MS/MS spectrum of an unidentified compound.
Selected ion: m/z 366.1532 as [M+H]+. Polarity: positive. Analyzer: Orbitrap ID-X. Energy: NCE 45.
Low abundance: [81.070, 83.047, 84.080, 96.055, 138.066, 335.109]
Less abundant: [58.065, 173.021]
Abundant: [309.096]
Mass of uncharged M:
365.1463
Precursor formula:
C17H19F3N5O+
MS2 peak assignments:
309.096 C14H12F3N4O+, 173.021 C8H4F3O+, 58.065 C3H8N+
Which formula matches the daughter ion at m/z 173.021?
C8H4F3O+
Which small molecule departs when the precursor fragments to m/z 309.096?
C3H7N
Proposed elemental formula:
C17H18F3N5O
What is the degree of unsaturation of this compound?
10
Which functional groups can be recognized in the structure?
amide, tertiary amine, benzene ring, piperazine, pyrimidine, trifluoromethyl
Connectivity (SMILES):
CN1CCN(c2ncc(NC(=O)c3ccc(C(F)(F)F)cc3)cn2)CC1
